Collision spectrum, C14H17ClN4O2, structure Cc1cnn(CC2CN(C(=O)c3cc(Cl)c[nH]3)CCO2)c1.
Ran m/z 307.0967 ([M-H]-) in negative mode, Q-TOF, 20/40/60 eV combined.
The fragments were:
# mass,Int.,assignment
81.0451,23,C4H5N2-
98.9872,3,C4H2ClN-
99.9952,68,C4H3ClN-
126.0108,2,
143.9858,68,
169.0178,7,C7H6ClN2O-
181.0174,6,C8H6ClN2O-
183.0325,3,C8H8ClN2O-
225.0431,9,C10H10ClN2O2-
307.0969,100,C14H16ClN4O2-
CCS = 169.3
